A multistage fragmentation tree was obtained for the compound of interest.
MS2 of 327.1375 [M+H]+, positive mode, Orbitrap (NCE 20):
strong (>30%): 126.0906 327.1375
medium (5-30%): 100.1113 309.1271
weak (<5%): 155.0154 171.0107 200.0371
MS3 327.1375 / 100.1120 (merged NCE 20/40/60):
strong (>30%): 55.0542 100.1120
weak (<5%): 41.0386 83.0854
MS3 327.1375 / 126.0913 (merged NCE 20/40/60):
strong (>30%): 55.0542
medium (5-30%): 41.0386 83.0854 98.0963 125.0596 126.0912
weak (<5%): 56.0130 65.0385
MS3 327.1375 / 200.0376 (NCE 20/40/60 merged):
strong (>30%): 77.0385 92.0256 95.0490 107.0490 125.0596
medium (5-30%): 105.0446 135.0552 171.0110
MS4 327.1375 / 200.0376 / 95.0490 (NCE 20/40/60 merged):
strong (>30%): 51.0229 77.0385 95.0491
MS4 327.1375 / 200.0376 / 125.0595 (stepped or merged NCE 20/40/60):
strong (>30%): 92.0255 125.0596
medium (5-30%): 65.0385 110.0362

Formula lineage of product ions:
C15H23N2O4S+, minus C9H9NO4S gives C6H14N+
C15H23N2O4S+, minus C8H11NO3S gives C7H12NO+
C15H23N2O4S+, minus C7H13NO gives C8H10NO3S+, minus C2H3NO2S gives C6H7O+
Provide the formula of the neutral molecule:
C15H22N2O4S
Tentative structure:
COc1cccc(S(=O)(=O)NCC(=O)N2CCCCCC2)c1
